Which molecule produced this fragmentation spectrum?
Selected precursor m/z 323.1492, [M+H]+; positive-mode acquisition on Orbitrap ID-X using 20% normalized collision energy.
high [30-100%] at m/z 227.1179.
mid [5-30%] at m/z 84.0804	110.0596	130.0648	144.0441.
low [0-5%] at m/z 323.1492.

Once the [M+H]+ adduct is accounted for, M = 323.1492 - 1.0073 = 322.1419 Da.
Candidate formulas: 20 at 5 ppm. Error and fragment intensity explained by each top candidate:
C10H22N6O4S -1.2 ppm, 86%
C11H15FN10O +1.5 ppm, 100%
C18H18N4O2 -3.3 ppm, 100%
C12H23ClN4O4 +3.5 ppm, 86%
C11H23N4O5P +4.1 ppm, 86%
Tied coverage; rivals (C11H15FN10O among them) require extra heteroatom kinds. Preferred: C18H18N4O2, -3.3 ppm, RDBE 12.
Explaining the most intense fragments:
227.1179 C14H15N2O+, loss of C4H4N2O
144.0441 C9H6NO+, loss of C9H13N3O
110.0596 C6H8NO+, loss of C12H11N3O
84.0804 C5H10N+, loss of C13H9N3O2; tetrahydropyridinium (piperidine type)
Candidate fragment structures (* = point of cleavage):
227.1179 *C1CCCN(C(=O)c2cc3ccccc3[nH]2)C1
144.0441 *C(=O)c1cc2ccccc2[nH]1
110.0596 *C(=O)N1CCCC(*)C1
84.0804 *C1CCCN(*)C1
Compound: O=C(c1cc2ccccc2[nH]1)N1CCCC(Oc2cnccn2)C1; Formula: C18H18N4O2
